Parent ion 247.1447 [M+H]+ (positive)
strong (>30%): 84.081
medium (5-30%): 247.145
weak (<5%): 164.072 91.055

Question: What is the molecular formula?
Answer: C14H18N2O2
Question: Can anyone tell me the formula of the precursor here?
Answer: C14H19N2O2+
Question: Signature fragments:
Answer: 84.081 = tetrahydropyridinium (piperidine type)
Question: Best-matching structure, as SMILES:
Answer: O=C(Nc1ccc2c(c1)CCO2)C1CCCCN1
Question: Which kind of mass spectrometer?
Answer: Bruker timsTOF Pro 2
Question: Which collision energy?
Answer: stepped 20/40/60 eV
Question: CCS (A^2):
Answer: 161.3
